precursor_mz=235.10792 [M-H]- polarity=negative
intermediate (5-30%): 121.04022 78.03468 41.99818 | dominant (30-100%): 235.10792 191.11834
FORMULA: C12H16N2O3
DIAGNOSTIC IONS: 41.99818 = cyanate
RDBE: 6
SMILES: CC(C)C(C)(NC(=O)c1cccnc1)C(=O)O
INSTRUMENT: Orbitrap ID-X, MSn scans merged into one pseudo-MS2
COLLISION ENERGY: NCE 20/30/40/60 merged
